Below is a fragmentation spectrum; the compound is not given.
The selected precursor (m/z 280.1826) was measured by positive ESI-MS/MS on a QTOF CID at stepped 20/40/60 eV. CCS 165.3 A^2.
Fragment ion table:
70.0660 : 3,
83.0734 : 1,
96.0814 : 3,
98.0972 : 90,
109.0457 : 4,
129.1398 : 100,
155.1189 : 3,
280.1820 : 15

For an [M+H]+ ion, the uncharged species has mass 280.1826 - 1.0073 = 279.1753 Da.
Mass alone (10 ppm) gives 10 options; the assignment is C15H22FN3O, error +2.3 ppm, RDBE 6.
Major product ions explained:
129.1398 C7H17N2+, loss of C8H6FNO
109.0457 C7H6F+, loss of C8H17N3O; fluorobenzyl
98.0972 C6H12N+, loss of C9H11FN2O
Annotated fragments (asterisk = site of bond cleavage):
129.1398 *N(C)C1CCN(C)CC1
109.0457 *Cc1ccccc1F
98.0972 *C1CCN(C)CC1
Taken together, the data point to CN1CCC(N(C)C(=O)NCc2ccccc2F)CC1 (C15H22FN3O).
